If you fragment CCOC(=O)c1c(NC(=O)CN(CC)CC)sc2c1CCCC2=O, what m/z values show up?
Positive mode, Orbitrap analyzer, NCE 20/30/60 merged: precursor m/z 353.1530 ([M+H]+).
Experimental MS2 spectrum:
86.096 100
307.111 52
353.153 18
58.065 9
